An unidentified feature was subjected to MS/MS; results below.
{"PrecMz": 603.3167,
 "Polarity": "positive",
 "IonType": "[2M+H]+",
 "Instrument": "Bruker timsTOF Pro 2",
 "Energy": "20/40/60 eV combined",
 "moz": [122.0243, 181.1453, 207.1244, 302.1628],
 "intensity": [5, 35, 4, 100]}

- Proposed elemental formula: C15H19N5O2
- What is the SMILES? CCn1cnnc1C1CCN(C(=O)c2ccc(O)nc2)CC1
